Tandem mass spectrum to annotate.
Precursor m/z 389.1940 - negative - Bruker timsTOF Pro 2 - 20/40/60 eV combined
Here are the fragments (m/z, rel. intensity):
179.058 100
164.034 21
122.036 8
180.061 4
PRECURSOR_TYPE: [M-H]-. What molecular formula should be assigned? C18H26N6O4. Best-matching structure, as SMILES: CC(NC(=O)CCCn1cnc2c1c(=O)n(C)c(=O)n2C)C(=O)N1CCCC1.
